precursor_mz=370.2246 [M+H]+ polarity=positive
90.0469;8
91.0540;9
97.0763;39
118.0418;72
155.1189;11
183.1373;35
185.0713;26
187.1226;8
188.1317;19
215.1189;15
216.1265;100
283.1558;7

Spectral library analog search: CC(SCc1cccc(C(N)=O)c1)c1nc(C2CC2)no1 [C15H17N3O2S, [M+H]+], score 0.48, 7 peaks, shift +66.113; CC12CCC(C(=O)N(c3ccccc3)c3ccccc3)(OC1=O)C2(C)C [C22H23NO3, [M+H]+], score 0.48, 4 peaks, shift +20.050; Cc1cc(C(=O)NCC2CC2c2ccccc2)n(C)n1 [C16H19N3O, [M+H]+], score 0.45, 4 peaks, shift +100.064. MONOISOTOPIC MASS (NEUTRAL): 369.2165. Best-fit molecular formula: C20H27N5O2. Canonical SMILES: n1ccn(Cc2ccc(C(=O)N3CCN(CC(=O)NC(C)C)CC3)cc2)c1. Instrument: Bruker timsTOF Pro 2. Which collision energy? 40 eV. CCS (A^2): 189.7.
